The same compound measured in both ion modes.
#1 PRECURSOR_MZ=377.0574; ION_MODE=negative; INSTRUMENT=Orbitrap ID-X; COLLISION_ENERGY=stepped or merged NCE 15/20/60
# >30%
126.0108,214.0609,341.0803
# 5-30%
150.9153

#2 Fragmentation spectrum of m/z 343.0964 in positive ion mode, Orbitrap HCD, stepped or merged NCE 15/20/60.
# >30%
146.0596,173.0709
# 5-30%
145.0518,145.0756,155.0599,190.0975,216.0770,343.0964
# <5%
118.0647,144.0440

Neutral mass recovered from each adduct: 342.0880 from 377.0574 as [M+Cl]-; 342.0891 from 343.0964 as [M+H]+.
Composition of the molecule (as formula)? C17H15ClN4O2. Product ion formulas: from the [M+Cl]- precursor, 341.0803 C17H14ClN4O2-. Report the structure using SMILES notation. Cn1nc(CNC(=O)Nc2ccccc2Cl)c2ccccc2c1=O.
